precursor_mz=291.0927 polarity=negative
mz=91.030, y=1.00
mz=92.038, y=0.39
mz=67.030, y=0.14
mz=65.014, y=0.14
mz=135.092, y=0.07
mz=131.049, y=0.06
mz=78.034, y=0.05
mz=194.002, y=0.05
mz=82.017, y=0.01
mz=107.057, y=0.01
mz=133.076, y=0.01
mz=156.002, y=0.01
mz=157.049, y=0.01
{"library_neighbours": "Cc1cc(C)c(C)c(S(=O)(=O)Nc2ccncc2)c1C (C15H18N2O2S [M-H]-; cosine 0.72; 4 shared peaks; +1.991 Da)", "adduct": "[M-H]-", "neutral_mass": "292.0994", "formula": "C13H16N4O2S", "fragments": "135.092 C8H11N2-; 92.038 C5H4N2-; 91.030 C5H3N2-; 78.034 C5H4N-; 67.030 C3H3N2-; 65.014 C3HN2-", "smiles": "C1CCCC1n1cc(S(=O)(=O)Nc2cccnc2)cn1", "name": "1-cyclopentyl-N-(pyridin-3-yl)-1H-pyrazole-4-sulfonamide", "instrument": "Bruker timsTOF Pro 2", "collision_energy": "60 eV", "ccs": "169.6"}
